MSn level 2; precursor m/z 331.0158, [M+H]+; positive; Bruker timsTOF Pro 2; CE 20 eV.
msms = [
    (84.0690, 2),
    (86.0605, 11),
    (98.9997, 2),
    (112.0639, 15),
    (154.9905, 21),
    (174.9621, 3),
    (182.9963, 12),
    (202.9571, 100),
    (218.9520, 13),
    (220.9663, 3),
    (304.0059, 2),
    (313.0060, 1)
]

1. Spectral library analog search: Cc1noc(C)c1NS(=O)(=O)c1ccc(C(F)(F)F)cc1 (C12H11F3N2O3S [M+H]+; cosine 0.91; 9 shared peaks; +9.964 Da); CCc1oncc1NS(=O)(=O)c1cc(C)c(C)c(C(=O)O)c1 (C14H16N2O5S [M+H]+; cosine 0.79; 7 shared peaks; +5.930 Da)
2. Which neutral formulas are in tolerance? C12H11ClN2O5S (+2.4 ppm), C17H8ClFO4 (-3.0 ppm), C13H12ClFN2OS2 (+6.6 ppm), C18H4ClFN4 (-7.1 ppm); 118 CHNOPSFCl formulas within 10 ppm
3. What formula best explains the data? C12H11ClN2O5S
4. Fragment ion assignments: 202.9571 C7H4ClO3S+, 154.9905 C5H3N2O2S+, 112.0639 C5H8N2O+
5. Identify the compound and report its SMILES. CCc1oncc1NS(=O)(=O)c1ccc(C(=O)O)c(Cl)c1
